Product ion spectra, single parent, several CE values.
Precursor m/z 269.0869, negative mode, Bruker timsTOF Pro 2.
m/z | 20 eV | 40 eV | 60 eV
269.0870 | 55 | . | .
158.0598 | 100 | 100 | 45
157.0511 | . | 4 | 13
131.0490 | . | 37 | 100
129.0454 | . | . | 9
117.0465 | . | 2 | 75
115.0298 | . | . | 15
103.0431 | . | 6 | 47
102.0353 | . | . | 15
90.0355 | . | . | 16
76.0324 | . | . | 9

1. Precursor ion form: [M-H]-
2. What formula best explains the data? C14H14N4S
3. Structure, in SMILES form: Cc1ccc(CNc2cccc(-c3nnc[nH]3)c2)s1
